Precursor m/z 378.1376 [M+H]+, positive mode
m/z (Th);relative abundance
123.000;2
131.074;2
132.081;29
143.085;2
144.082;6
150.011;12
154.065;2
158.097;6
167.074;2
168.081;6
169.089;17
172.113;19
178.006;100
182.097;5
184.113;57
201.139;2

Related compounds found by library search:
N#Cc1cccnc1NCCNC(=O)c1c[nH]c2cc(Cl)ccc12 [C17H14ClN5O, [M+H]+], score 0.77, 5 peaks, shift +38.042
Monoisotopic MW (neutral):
377.1295
Which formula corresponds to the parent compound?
C22H20ClN3O
Lost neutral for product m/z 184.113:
C9H7ClN2O
Which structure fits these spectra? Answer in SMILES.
Cn1cc(C2CCN(C(=O)c3[nH]c4ccccc4c3Cl)C2)c2ccccc21
Compound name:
3-[1-(3-chloro-1H-indole-2-carbonyl)pyrrolidin-3-yl]-1-methyl-1H-indole
Which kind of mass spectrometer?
Bruker timsTOF Pro 2
Energy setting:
40 eV
Collision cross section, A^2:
184.8
